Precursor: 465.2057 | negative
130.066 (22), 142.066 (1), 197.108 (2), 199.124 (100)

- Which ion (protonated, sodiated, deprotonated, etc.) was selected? [M-H]-
- Molecular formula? C27H26N6O2
- In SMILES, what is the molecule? O=C(Nc1cccc(Cn2nc3ccccn3c2=O)c1)N1CCCC(c2cc3ccccc3[nH]2)C1
- Which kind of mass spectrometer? Orbitrap ID-X
- Collision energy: merged NCE 15/20/60
